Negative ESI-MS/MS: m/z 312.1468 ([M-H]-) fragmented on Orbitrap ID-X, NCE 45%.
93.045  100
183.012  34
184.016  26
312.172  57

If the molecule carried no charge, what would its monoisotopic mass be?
313.1539
Formula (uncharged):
C16H19N5O2
Give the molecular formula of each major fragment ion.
93.045 C5H5N2-
Deduced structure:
c1cc(CNC(=O)c2cnnc(C)c2)nc(N2CCOCC2)c1
